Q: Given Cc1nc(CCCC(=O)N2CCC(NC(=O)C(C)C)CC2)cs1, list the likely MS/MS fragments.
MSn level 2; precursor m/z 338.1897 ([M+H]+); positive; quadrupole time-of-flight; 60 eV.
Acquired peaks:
140.0537 (100, C7H10NS+), 112.0224 (56, C5H6NS+), 99.0269 (13), 70.9953 (12), 168.0484 (7, C8H10NOS+), 65.0389 (6, C5H5+), 84.0810 (4, C5H10N+)
CCS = 182.9
